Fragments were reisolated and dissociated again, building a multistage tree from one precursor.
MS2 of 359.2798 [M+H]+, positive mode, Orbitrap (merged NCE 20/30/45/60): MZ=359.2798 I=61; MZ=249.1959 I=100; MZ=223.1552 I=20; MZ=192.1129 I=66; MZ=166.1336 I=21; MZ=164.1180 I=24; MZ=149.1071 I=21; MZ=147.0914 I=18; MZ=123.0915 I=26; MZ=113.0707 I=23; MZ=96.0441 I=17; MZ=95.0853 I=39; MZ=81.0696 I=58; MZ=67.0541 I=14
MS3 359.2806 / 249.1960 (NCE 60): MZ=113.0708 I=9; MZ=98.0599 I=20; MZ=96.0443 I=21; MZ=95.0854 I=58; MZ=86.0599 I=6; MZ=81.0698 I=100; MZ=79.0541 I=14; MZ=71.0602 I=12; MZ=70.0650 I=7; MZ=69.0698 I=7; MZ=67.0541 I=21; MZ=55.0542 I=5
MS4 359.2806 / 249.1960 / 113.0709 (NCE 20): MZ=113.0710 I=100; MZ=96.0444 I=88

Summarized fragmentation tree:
C21H35N4O+, minus C6H10N2 gives C15H25N2O+, minus C10H16 gives C5H9N2O+
1. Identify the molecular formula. C21H34N4O
2. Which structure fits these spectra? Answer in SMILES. Cc1nn(C)c(C)c1C1C(NC2CCC3(CCCC3)CC2)CC(=O)N1C
